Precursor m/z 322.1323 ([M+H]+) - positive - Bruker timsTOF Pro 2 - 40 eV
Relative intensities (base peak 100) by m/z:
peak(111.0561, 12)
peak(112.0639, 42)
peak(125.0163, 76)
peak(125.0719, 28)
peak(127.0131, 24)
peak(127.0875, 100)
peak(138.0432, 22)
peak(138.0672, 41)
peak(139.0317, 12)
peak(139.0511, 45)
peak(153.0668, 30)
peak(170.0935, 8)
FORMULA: C16H20ClN3O2
FRAGMENTS: 139.0511 C6H7N2O2+; 127.0875 C6H11N2O+; 125.0163 C7H6Cl+
DIAGNOSTIC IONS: 125.0163 = chlorobenzyl
SMILES: COc1c(C(=O)NC(C)Cc2ccccc2Cl)c(C)nn1C
